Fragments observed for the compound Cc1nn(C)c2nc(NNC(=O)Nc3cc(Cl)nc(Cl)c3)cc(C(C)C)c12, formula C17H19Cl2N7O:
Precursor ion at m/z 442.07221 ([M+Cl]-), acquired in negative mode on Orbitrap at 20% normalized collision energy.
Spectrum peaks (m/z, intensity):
160.96765 / 11.2%; 218.14043 / 21.0%; 244.11938 / 82.3%; 406.09372 / 100.0%
